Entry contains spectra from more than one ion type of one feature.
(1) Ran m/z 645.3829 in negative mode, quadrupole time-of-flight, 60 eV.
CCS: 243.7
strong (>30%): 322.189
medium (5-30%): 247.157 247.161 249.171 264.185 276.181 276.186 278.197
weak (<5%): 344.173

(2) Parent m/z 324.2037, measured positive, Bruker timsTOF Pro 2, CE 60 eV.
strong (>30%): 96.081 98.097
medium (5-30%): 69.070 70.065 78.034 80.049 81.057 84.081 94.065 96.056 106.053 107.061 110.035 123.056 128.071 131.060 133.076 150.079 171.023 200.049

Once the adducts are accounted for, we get 323.1951 from 645.3829 as [2M-H]-, 323.1964 from 324.2037 as [M+H]+.
FORMULA: C15H25N5O3
FRAGMENTS: from the [M+H]+ precursor, 133.076 C8H9N2+, 106.053 C6H6N2+, 98.097 C6H12N+, 96.081 C6H10N+, 80.049 C5H6N+
SMILES: CCCn1[nH]ccc1=NC(=O)CN1CCC(C)(NCC(=O)O)C1
